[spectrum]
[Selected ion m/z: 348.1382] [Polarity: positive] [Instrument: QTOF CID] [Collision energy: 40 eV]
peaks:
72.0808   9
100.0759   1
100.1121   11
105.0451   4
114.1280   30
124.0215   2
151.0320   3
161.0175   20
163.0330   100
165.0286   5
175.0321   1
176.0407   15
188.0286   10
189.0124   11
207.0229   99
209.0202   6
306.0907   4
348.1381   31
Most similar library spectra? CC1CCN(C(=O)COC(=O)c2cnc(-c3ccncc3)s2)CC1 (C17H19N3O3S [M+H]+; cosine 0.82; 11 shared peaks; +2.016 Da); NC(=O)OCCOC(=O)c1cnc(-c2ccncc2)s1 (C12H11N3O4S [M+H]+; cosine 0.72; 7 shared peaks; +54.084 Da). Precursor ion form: [M+H]+. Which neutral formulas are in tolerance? C17H19ClFN5 (-1.1 ppm), C17H21N3O3S (+1.6 ppm), C16H23ClFNO4 (+2.8 ppm), C15H20F3N3OS (+8.7 ppm); 72 CHNOPSFCl formulas within 10 ppm. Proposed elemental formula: C17H21N3O3S. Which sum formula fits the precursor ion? C17H22N3O3S+. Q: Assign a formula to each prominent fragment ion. 189.0124 C9H5N2OS+, 176.0407 C9H8N2S+, 163.0330 C8H7N2S+, 161.0175 C8H5N2S+, 114.1280 C7H16N+. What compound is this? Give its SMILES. CC(C)N(C(=O)COC(=O)c1cnc(-c2ccncc2)s1)C(C)C.
